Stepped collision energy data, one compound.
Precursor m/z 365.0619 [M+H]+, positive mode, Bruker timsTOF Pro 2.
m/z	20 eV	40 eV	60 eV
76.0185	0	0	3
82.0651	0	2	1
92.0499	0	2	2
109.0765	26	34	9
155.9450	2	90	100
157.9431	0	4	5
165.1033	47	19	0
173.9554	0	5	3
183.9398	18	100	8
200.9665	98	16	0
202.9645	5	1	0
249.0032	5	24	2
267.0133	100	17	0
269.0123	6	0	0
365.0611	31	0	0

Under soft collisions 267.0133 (C11H12BrN2O+) leads; under hard collisions 155.9450 (C5H3BrN+) leads.
Fragments	267.0133 C11H12BrN2O+, 249.0032 C11H10BrN2+, 200.9665 C6H6BrN2O+, 183.9398 C6H3BrNO+, 165.1033 C9H13N2O+, 155.9450 C5H3BrN+, 109.0765 C6H9N2+
Formula	C15H17BrN4O2
Smiles	N(C(=O)c1ccc(Br)cn1)C1(c2noc(CC)n2)CCCC1
